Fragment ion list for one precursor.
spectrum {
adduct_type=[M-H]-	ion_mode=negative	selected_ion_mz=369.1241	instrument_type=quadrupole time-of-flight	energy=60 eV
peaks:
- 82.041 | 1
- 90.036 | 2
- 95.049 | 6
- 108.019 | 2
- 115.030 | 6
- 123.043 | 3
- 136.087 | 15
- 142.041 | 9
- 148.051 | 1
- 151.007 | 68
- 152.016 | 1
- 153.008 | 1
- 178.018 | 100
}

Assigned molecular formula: C18H19ClN6O
In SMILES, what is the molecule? c1(C2CCCN(c3ncnc4cc(Cl)ccc34)C2)n[nH]cc1NC(C)=O
